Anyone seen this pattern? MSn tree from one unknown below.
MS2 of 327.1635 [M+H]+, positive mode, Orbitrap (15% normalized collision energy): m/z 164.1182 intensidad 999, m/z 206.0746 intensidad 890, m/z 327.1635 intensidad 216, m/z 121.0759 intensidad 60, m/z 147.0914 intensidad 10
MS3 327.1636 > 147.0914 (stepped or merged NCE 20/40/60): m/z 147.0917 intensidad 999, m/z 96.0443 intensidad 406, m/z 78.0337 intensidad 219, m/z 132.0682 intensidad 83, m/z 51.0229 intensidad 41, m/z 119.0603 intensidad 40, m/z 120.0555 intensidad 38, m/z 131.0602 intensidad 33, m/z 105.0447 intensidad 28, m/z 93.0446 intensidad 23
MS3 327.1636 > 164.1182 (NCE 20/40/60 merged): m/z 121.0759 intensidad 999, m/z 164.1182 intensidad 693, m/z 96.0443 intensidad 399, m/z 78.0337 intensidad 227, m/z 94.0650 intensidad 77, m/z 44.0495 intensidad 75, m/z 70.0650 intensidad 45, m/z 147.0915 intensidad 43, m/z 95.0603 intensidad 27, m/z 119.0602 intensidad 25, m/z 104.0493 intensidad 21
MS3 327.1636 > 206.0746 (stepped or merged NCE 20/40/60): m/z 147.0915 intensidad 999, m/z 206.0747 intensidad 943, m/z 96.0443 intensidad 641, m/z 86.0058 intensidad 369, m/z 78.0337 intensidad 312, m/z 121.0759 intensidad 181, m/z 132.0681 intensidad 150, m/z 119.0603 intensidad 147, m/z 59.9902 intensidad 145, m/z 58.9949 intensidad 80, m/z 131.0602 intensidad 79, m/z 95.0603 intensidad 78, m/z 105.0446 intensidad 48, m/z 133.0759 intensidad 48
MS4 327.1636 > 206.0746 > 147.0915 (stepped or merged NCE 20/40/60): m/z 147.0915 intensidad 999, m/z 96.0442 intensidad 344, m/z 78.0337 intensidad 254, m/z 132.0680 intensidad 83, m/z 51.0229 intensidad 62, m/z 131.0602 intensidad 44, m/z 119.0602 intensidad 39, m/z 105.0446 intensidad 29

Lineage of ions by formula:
C18H23N4S+ -(C9H12N2S)-> C9H11N2+
C18H23N4S+ -(C9H9NS)-> C9H14N3+
C18H23N4S+ -(C8H11N)-> C10H12N3S+ -(CHNS)-> C9H11N2+
Question: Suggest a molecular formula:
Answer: C18H22N4S
Question: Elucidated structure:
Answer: Cc1ccc(NC(=S)N2CCN(c3ccccn3)CC2)c(C)c1
